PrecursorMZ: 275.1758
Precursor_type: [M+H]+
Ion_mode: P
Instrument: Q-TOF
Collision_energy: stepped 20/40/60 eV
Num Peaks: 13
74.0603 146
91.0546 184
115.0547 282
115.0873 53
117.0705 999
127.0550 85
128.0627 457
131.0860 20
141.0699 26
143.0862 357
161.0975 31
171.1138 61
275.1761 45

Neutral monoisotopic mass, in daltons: 274.1681
Assign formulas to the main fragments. 143.0862 C11H11+, 128.0627 C10H8+, 117.0705 C9H9+
Composition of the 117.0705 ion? C9H9+
What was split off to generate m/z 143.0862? C5H12N2O2
Class-specific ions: 91.0546 = benzyl/tropylium
Determine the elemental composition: C16H22N2O2
Rings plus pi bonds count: 7
Functional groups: urea; benzene ring
Annotated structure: C1CC(NC(=O)NC(C)C=C)CC(c2ccccc2)O1
